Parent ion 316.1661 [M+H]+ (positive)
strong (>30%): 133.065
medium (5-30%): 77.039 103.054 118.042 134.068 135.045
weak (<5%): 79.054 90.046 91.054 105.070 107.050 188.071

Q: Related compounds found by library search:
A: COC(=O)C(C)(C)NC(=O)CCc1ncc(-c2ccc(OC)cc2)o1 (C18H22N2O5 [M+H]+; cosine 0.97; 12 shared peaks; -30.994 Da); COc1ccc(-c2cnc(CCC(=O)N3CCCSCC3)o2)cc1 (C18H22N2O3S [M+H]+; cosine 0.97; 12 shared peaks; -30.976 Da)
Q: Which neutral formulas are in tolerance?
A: C17H21N3O3 (+1.7 ppm), C11H22N7O2P (+5.0 ppm), C10H26FN5OS2 (+8.1 ppm), C12H19F2N7O (-9.8 ppm); 34 CHNOPSFCl formulas within 10 ppm
Q: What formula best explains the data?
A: C17H21N3O3
Q: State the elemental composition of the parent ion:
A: C17H22N3O3+
Q: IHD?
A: 9
Q: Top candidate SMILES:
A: COc1ccc(-c2cnc(CCC(=O)N3CCC(N)C3)o2)cc1
Q: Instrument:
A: Bruker timsTOF Pro 2
Q: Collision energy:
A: 60 eV
Q: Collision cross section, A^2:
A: 180.8
